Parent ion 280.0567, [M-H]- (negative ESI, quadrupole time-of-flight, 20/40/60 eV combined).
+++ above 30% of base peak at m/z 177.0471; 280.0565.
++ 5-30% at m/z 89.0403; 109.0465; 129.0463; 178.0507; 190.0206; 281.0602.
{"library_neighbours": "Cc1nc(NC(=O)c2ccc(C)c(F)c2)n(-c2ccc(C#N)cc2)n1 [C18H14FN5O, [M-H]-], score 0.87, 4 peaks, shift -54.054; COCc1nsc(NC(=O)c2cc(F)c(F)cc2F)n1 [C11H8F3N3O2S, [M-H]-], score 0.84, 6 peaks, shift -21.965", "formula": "C12H12FN3O2S", "fragments": "109.0465 C7H6F-", "smiles": "COCc1nsc(NC(=O)c2cc(C)ccc2F)n1"}
